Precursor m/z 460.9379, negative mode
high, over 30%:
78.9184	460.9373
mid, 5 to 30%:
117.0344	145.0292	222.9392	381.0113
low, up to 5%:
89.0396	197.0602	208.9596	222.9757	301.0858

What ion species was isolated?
[M-H]-
How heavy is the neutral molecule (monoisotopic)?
461.9466
Formula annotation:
C20H16Br2O3
Number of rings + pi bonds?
12
Q: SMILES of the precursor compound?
O=C1C(=Cc2ccc(O)c(Br)c2)CCCC1=Cc1ccc(O)c(Br)c1
Which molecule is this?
Histone Acetyltransferase Inhibitor II
MS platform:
Orbitrap ID-X, MSn scans merged into one pseudo-MS2
Collision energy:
NCE 20/40/45/60 merged
